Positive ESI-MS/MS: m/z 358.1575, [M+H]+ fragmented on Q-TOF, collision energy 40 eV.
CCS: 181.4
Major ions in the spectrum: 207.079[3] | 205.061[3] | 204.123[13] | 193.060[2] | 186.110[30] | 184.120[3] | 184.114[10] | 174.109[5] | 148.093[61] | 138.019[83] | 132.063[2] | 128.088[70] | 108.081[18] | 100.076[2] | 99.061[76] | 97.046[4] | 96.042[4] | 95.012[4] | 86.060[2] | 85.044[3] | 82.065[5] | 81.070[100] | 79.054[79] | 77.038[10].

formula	C16H21F2N3O4
smiles	NC(=O)c1ccc(C(=O)NCC2(O)CN(CC3CCC(F)(F)C3)C2)o1
name	N2-({1-[(3,3-difluorocyclopentyl)methyl]-3-hydroxyazetidin-3-yl}methyl)furan-2,5-dicarboxamide
